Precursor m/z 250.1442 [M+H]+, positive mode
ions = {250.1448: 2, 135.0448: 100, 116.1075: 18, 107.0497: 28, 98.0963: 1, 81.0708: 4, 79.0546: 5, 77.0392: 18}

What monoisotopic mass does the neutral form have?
249.1365
Formulas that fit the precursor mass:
C7H19N7OS (-1.0 ppm), C14H19NO3 (+1.7 ppm), C12H16FN5 (-8.2 ppm); 8 CHNOPSFCl formulas within 10 ppm
Give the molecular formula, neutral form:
C14H19NO3
Give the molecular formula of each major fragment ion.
135.0448 C8H7O2+; 116.1075 C6H14NO+; 107.0497 C7H7O+; 79.0546 C6H7+; 77.0392 C6H5+
Which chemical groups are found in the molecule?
amide, phenol, alcohol, benzene ring
Report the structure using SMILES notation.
C1CCC(CO)C1NC(=O)c1ccc(O)cc1C
Which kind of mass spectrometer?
Bruker timsTOF Pro 2
Which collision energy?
20/40/60 eV combined
Collision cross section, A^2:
158.3
